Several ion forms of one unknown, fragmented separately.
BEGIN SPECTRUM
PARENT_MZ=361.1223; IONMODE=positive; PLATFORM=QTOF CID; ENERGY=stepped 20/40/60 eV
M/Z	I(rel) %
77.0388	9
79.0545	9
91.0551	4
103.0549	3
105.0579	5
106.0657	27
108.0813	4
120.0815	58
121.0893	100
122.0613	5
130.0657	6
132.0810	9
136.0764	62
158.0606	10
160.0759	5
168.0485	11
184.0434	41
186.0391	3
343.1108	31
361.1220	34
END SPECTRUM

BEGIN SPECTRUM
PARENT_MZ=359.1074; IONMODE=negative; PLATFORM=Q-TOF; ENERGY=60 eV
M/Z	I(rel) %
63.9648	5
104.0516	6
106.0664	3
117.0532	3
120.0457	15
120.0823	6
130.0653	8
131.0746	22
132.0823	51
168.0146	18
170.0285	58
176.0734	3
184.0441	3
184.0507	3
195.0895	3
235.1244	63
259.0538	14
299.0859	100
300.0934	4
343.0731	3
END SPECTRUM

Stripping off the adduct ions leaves 360.1150 from 361.1223 as [M+H]+, 360.1147 from 359.1074 as [M-H]-.
formula: C18H20N2O4S
fragments: from the [M-H]- precursor, 299.0859 C16H15N2O2S-, 259.0538 C13H11N2O2S-, 170.0285 C7H8NO2S-, 132.0823 C9H10N-, 131.0746 C9H9N-
smiles: CN(C)c1ccc(S(=O)(=O)Nc2ccc(C3CC3C(=O)O)cc2)cc1
